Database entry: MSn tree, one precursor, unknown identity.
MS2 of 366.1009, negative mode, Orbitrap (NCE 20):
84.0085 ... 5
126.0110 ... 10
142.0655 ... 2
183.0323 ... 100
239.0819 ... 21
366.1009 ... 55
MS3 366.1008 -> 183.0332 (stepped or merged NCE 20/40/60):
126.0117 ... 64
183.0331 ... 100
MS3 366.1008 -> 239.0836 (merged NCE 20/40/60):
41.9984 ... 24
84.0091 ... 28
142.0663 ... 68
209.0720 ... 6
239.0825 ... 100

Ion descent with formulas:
C20H17ClN3O2- -(C12H9NO)-> C8H8ClN2O-
{"adduct": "[M-H]-", "formula": "C20H18ClN3O2", "smiles": "O=C(CCc1ccc2ccccc2n1)NCC(=O)Nc1ccc(Cl)cc1"}
